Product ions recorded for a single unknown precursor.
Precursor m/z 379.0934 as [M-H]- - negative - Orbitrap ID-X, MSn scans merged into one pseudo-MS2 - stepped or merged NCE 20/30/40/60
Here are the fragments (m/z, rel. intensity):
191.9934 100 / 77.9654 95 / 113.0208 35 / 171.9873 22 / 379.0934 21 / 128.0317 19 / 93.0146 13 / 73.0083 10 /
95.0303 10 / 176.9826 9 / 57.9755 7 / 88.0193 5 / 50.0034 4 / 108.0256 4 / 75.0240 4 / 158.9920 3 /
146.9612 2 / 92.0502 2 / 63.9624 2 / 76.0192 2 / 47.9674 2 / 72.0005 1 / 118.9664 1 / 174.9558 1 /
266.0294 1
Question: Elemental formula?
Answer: C18H18F2N2O3S
Question: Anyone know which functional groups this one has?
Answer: amide, sulfonamide, benzene ring, piperidine, aryl fluoride
Question: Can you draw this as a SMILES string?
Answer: O=C(Nc1ccccc1)C1CCN(S(=O)(=O)c2cccc(F)c2F)CC1
